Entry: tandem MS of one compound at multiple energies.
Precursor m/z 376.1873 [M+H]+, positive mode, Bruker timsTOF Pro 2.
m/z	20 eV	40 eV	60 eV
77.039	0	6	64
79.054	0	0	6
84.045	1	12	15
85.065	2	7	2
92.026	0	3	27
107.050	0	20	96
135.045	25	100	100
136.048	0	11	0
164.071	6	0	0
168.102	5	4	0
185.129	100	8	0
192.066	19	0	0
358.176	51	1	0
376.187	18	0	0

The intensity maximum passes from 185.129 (C9H17N2O2+) at low energy to 135.045 (C8H7O2+) at high energy.
{"formula": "C19H25N3O5", "smiles": "COc1cccc(C(=O)NCC(=O)NC2CCC(=O)NC2C2CCCO2)c1"}
